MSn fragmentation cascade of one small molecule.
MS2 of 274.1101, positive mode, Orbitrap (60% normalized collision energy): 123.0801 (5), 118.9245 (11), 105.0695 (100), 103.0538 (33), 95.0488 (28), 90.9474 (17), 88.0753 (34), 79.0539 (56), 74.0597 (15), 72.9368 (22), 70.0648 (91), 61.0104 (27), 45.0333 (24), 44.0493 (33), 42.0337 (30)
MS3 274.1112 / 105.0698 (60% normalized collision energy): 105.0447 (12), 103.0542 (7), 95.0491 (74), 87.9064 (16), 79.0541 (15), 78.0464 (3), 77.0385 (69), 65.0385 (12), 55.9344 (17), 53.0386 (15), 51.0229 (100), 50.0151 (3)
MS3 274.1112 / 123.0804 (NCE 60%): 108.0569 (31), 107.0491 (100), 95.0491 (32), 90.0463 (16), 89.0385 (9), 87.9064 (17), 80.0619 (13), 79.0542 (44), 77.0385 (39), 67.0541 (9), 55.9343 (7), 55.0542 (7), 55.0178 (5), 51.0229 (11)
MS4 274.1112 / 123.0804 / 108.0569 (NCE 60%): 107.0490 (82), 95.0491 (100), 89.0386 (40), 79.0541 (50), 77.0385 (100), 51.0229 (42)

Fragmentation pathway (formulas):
C12H20NO4S+, minus C4H11NO4S gives C8H9+
ADDUCT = [M+H]+
FORMULA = C12H19NO4S
SMILES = C(CO)N(CCO)S(=O)(=O)c1ccc(C)cc1C
